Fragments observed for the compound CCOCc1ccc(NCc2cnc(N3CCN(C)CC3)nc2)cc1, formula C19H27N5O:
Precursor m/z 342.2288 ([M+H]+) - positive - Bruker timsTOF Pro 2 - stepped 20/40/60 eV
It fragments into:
m/z (Th)	I(rel)
80.050	0.02
98.084	0.02
107.061	0.09
122.072	0.05
134.072	0.30
135.079	0.44
148.087	0.02
161.095	0.03
191.130	1.00
285.171	0.14
296.187	0.08
342.229	0.20
CCS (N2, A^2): 173.5
